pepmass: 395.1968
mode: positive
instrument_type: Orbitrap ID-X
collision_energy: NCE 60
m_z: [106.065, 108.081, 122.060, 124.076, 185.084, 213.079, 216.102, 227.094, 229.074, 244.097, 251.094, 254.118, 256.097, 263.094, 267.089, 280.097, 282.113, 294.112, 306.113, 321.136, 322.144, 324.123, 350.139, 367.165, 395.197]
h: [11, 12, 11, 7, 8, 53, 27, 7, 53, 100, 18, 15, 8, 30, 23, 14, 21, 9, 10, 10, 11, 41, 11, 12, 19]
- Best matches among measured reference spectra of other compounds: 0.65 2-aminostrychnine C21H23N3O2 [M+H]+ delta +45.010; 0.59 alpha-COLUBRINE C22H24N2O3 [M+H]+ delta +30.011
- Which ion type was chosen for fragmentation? [M+H]+
- Formula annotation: C23H26N2O4
- Determine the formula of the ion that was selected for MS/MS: C23H27N2O4+
- Annotate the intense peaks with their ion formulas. 367.165 C21H23N2O4+, 324.123 C19H18NO4+, 216.102 C13H14NO2+, 213.079 C13H11NO2+, 108.081 C7H10N+
- So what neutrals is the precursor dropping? C2H4 (ethylene) to 367.165
- State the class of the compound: Alkaloids and derivatives > Strychnos alkaloids
- 2D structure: COc1cc2c(cc1OC)C13CCN4CC5=CCOC6CC(=O)N2C1C6C5CC43
- Compound: Brucine
